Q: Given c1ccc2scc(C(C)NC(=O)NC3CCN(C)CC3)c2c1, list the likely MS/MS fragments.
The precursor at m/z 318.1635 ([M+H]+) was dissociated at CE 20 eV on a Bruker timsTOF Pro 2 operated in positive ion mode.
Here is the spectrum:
**S >30%** 318.164 161.043 141.103 115.124
**M 5-30%** 98.097
**W <5%** 158.129
